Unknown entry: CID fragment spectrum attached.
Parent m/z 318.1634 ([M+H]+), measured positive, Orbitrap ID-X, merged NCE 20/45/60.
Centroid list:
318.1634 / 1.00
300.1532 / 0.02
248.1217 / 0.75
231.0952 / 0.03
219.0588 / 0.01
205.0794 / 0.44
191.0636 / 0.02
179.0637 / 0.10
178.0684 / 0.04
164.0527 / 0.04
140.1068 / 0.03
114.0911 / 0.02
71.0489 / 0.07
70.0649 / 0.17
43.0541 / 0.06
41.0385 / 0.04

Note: [M+H]+ assumed; M = 318.1634 - 1.0073 = 317.1561 Da.
Entry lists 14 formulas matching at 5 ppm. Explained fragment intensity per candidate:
C17H23N3OS -0.2 ppm, 100%
C11H22F3N3O4 -0.4 ppm, 89%
C16H25ClFNO2 +1.1 ppm, 93%
C10H20FN9S +4.7 ppm, 92%
Second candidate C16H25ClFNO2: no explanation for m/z 164.0527. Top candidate C17H23N3OS: C9H10NS+.
Assigned: C17H23N3OS; ppm error -0.2; rings + double bonds 8.
Here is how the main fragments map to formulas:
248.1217 C13H18N3S+, loss of C4H6O
205.0794 C11H13N2S+, loss of C6H11NO
179.0637 C9H11N2S+, loss of C8H13NO
71.0489 C4H7O+, loss of C13H17N3S
70.0649 C4H8N+, loss of C13H16N2OS
Fragment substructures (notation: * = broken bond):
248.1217 *N1CCN(c2nc3cc(C)cc(C)c3s2)CC1
179.0637 *N(*)c1nc2cc(C)cc(C)c2s1
71.0489 *C(=O)CCC
Compound: CCCC(=O)N1CCN(c2nc3cc(C)cc(C)c3s2)CC1; Formula: C17H23N3OS
